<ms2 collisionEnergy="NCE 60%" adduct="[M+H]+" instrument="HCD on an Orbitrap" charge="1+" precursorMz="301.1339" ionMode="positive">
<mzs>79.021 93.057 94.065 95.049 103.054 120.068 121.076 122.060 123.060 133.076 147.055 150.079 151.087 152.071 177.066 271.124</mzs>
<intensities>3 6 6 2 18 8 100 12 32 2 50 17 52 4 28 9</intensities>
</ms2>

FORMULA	C17H17FN2O2
SMILES	CC(C(=O)Nc1cnc2c(c1)COCC2)c1cccc(F)c1
